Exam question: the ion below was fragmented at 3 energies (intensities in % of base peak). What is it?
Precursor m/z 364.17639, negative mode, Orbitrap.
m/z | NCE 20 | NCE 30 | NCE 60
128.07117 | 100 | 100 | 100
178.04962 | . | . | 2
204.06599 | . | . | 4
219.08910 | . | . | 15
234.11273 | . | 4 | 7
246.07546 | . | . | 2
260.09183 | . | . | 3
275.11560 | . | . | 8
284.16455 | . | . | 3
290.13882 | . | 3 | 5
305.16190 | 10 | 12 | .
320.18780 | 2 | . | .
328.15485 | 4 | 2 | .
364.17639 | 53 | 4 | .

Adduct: [M-H]-
Fragments: 305.16190 C17H23NO4-; 128.07117 C6H10NO2-
Formula: C19H27NO6
Smiles: CCC(C(=O)N1CCCCC1C(=O)O)c1cc(OC)c(OC)c(OC)c1
